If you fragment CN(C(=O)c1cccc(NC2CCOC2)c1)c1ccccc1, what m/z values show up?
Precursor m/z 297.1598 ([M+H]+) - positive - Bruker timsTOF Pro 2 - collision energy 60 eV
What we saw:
{'106.0659','100' <C7H8N+>|'92.0502','83' <C6H6N+>|'77.0395','78' <C6H5+>|'117.0578','46' <C8H7N+>|'116.0497','40' <C8H6N+>|'105.0579','37' <C7H7N+>|'79.0550','26' <C6H7+>|'130.0658','26' <C9H8N+>}
Collision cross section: 168.3
